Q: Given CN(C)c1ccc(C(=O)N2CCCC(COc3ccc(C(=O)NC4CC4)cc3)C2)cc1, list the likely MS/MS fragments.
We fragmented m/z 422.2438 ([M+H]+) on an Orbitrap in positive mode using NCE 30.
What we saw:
strong (>30%): 245.165 148.076
medium (5-30%): 365.185
weak (<5%): 422.243
